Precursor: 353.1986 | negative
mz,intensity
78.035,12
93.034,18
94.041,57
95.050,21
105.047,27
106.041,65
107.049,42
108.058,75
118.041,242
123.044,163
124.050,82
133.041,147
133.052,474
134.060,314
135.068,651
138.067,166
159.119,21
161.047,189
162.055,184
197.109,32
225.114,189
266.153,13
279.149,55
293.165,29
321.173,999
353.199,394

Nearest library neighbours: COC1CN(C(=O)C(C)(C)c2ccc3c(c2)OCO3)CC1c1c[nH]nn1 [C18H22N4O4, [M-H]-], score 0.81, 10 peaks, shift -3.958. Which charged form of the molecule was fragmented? [M-H]-. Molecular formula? C20H26N4O2. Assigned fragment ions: 321.173 C19H21N4O-, 161.047 C7H5N4O-, 135.068 C6H7N4-, 133.052 C6H5N4-, 118.041 C6H4N3-. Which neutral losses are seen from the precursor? CH4O (methanol) to 321.173. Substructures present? amide; methoxy; benzene ring; pyrrolidine. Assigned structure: COC1CN(C(=O)C2(c3cccc(C)c3)CCCC2)CC1c1c[nH]nn1. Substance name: 4-[(3S,4S)-4-methoxy-1-[1-(3-methylphenyl)cyclopentanecarbonyl]pyrrolidin-3-yl]-1H-1,2,3-triazole. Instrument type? Bruker timsTOF Pro 2. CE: 40 eV. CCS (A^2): 190.2.
